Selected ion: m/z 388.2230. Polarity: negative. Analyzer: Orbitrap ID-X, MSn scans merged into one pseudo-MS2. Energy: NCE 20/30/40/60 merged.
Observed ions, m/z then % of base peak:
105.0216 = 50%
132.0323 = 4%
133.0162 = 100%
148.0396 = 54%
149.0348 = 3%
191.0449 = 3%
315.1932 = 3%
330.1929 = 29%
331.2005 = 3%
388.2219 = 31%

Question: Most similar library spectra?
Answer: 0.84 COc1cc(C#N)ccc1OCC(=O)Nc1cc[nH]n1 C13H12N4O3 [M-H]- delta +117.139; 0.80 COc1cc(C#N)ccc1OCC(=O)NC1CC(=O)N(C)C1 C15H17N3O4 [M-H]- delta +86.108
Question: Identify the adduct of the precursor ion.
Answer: [M-H]-
Question: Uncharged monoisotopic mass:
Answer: 389.2315
Question: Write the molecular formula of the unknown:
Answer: C21H31N3O4
Question: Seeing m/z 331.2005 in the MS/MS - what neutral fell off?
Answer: C2H3NO
Question: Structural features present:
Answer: amide; methoxy; benzene ring
Question: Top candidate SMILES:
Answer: COc1cc(C=NNC(=O)C2CCC(C(C)(C)C)CC2)ccc1OCC(N)=O
